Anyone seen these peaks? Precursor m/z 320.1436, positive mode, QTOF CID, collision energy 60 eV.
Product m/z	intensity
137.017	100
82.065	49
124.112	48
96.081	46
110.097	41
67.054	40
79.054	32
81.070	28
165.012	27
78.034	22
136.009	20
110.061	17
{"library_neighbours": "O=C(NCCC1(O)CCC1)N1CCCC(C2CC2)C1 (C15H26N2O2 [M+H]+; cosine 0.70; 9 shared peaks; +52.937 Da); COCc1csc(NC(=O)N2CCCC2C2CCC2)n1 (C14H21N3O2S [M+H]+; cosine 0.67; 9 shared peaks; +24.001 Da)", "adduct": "[M+H]+", "candidate_formulas": "C12H24ClF2NO4 (+0.4 ppm), C16H18F5N (+1.2 ppm), C11H16F3N7O (-1.6 ppm), C13H19F6NO (-2.4 ppm), C16H21N3O2S (+2.7 ppm); 43 CHNOPSFCl formulas within 10 ppm", "formula": "C16H21N3O2S", "fragments": "137.017 C6H5N2S+; 124.112 C8H14N+; 82.065 C5H8N+", "smiles": "CCCC1(COC)CCCN1C(=O)c1nc2cnccc2s1"}
